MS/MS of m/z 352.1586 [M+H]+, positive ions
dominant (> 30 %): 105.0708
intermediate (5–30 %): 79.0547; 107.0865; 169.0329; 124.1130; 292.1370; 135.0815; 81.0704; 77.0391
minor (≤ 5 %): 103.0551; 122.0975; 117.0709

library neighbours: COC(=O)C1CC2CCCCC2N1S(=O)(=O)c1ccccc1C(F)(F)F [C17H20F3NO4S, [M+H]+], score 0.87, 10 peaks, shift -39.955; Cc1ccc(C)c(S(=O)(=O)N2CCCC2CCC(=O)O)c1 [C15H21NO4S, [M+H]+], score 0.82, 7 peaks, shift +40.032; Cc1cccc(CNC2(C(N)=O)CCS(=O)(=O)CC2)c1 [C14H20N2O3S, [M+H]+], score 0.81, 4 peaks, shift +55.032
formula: C18H25NO4S
fragments: 292.1370 C16H22NO2S+; 169.0329 C8H9O2S+; 135.0815 C9H11O+; 124.1130 C8H14N+; 107.0865 C8H11+; 105.0708 C8H9+; 81.0704 C6H9+; 79.0547 C6H7+
smiles: COC(=O)C1CC2CCCCC2N1S(=O)(=O)c1cc(C)ccc1C
name: methyl 1-(2,5-dimethylbenzenesulfonyl)-octahydro-1H-indole-2-carboxylate
instrument: Bruker timsTOF Pro 2
collision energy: 40 eV
ccs: 173.9
